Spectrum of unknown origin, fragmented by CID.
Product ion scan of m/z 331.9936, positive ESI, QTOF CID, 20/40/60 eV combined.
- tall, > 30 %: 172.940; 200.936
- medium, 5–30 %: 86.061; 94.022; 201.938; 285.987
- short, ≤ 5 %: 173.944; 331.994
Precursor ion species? [M+H]+. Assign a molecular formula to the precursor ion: C12H12BrFNO4+. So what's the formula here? C12H11BrFNO4. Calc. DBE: 7. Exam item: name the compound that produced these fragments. 4-(4-bromo-3-fluorobenzoyl)morpholine-3-carboxylic acid. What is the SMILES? O1CCN(C(=O)c2ccc(Br)c(F)c2)C(C(=O)O)C1.
